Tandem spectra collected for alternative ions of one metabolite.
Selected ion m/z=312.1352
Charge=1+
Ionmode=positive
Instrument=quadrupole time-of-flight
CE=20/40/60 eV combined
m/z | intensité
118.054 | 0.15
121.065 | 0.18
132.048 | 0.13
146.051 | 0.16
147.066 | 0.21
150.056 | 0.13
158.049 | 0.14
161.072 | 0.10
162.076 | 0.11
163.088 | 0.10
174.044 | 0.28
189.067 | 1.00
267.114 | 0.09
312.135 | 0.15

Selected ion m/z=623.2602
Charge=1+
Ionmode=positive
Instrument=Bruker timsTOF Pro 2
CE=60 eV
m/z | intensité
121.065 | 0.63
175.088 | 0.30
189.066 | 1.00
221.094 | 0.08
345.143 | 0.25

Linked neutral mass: 311.1279 from 312.1352 as [M+H]+, 311.1265 from 623.2602 as [2M+H]+
formula: C17H17N3O3
fragments: from the [M+H]+ precursor, 189.067 C10H9N2O2+; 174.044 C9H6N2O2+; 163.088 C9H11N2O+; 158.049 C9H6N2O+; 121.065 C8H9O+
smiles: COc1cccc(Cc2noc(-c3noc4c3CCCC4)n2)c1
name: 3-{3-[(3-methoxyphenyl)methyl]-1,2,4-oxadiazol-5-yl}-4,5,6,7-tetrahydro-1,2-benzoxazole
